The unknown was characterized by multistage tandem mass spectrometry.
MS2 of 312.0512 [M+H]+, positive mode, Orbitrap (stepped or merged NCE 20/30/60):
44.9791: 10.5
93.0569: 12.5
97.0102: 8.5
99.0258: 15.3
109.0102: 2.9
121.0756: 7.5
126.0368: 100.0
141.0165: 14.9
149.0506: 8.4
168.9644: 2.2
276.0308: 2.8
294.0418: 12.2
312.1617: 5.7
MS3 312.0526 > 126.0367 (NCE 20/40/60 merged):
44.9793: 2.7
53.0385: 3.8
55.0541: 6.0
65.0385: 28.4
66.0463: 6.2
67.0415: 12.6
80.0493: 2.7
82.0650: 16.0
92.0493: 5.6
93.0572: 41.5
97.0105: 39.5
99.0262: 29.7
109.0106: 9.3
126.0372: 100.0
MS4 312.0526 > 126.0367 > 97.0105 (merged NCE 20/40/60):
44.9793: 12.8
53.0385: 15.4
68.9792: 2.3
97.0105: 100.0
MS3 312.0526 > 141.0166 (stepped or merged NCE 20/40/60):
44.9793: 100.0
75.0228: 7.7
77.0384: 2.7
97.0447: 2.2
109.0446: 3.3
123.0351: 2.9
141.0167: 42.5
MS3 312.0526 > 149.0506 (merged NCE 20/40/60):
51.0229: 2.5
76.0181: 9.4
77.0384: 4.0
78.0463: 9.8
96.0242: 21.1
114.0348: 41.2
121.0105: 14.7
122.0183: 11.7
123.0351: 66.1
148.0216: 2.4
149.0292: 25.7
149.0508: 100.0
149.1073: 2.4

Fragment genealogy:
C14H15FNO2S2+ -(C8H7FO2S)-> C6H8NS+ -(CH3N)-> C5H5S+
C14H15FNO2S2+ -(C7H9NO2S)-> C7H6FS+
Question: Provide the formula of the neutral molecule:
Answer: C14H14FNO2S2
Question: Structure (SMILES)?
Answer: O=C(CSc1ccc(F)cc1)NCC(O)c1ccsc1
